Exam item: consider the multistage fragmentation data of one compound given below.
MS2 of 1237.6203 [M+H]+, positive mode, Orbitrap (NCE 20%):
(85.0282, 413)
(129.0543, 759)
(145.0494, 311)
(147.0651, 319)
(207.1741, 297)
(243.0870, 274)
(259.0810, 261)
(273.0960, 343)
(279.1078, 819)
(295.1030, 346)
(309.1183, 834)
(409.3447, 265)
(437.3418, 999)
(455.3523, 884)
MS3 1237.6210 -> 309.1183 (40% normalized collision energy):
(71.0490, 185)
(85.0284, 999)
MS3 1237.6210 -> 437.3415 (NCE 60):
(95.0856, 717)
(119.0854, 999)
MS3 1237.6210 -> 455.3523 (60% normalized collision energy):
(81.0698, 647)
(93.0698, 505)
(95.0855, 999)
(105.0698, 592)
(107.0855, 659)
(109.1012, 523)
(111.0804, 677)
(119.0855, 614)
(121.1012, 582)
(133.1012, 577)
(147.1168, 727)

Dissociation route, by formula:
C59H97O27+ -(C47H76O18)-> C12H21O9+
Which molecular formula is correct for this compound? C59H96O27. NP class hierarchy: Terpenoids > Triterpenoids. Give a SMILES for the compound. CC1OC(OC2C(CO)OC(OCC3OC(OC(=O)C45CCC(C)(C)CC4C4=CCC6C7(C)CCC(OC8OCC(O)C(OC9OC(CO)C(O)C(O)C9O)C8O)C(C)(CO)C7CCC6(C)C4(C)CC5)C(O)C(O)C3O)C(O)C2O)C(O)C(O)C1O. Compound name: leiyemudanoside B. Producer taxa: Akebia trifoliata, Akebia quinata.
